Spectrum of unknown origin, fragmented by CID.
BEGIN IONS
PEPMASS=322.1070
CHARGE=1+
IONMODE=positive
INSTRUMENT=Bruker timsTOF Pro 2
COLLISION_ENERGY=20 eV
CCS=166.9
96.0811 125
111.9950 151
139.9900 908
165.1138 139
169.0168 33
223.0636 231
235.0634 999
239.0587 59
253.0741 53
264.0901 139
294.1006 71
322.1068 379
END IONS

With [M+H]+ as the ion type, we get M = 322.1070 - 1.0073 = 321.0997.
63 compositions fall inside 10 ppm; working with C14H16ClN5O2 (+1.5 ppm; RDBE 9).
Breaking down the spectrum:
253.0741 C12H14ClN2O2+, loss of C2H3N3
239.0587 C11H12ClN2O2+, loss of C3H5N3
235.0634 C12H12ClN2O+, loss of C2H5N3O
223.0636 C11H12ClN2O+, loss of C3H5N3O
169.0168 C7H6ClN2O+, loss of C7H11N3O
165.1138 C8H13N4+, loss of C6H4ClNO2
139.9900 C6H3ClNO+, loss of C8H14N4O
111.9950 C5H3ClN+, loss of C9H14N4O2
96.0811 C6H10N+, loss of C8H7ClN4O2
Here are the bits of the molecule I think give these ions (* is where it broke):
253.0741 *CC1(O)CCCN(C(=O)c2ccc(Cl)cn2)C1
239.0587 *C1(O)CCCN(C(=O)c2ccc(Cl)cn2)C1
235.0634 *CC1(*)CCCN(C(=O)c2ccc(Cl)cn2)C1
223.0636 *C1(*)CCCN(C(=O)c2ccc(Cl)cn2)C1
What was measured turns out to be O=C(c1ccc(Cl)cn1)N1CCCC(O)(Cn2ccnn2)C1, i.e. C14H16ClN5O2.
